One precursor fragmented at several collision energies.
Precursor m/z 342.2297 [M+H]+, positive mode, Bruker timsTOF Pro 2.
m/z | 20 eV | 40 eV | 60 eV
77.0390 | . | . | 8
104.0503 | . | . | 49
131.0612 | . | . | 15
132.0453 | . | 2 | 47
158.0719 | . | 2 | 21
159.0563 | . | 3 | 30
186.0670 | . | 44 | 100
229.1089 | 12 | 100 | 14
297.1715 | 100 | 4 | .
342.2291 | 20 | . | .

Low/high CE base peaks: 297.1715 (C17H21N4O+) / 186.0670 (C10H8N3O+).
FRAGMENTS: 297.1715 C17H21N4O+; 229.1089 C12H13N4O+; 186.0670 C10H8N3O+; 158.0719 C9H8N3+; 104.0503 C7H6N+
FORMULA: C19H27N5O
SMILES: Cc1cc(-n2cncn2)ccc1C(=O)N(CCN(C)C)C1CCCC1
